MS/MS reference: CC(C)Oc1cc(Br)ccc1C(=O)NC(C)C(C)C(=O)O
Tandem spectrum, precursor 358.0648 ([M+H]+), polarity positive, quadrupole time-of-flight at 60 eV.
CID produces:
198.939   100; 188.957   2; 170.944   34; 142.949   42; 116.934   7; 110.036   2
Ion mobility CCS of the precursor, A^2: 175.3
